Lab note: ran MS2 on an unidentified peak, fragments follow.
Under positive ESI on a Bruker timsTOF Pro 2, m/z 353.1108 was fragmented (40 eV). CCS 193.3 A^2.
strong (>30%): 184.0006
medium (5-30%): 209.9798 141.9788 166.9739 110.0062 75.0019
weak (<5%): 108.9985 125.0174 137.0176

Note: [M+H]+ assumed; M = 353.1108 - 1.0073 = 352.1035 Da.
10 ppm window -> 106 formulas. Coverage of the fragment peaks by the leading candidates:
C12H21N2O8P -0.1 ppm, 88%
C15H20N4O2S2 +2.1 ppm, 100%
C11H16F3N6O2P +3.1 ppm, 96%
C14H22ClFN2O3S +3.3 ppm, 100%
Equal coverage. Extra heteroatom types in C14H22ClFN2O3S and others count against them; C15H20N4O2S2 stands (+2.1 ppm, RDBE 8).
Annotated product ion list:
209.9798 C7H4N3OS2+, loss of C8H17NO
184.0006 C6H6N3S2+, loss of C9H15NO2
166.9739 C6H3N2S2+, loss of C9H18N2O2
Hence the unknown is CCOC1CC(CCNC(=O)Nc2nnc(-c3ccsc3)s2)C1, corresponding to C15H20N4O2S2.
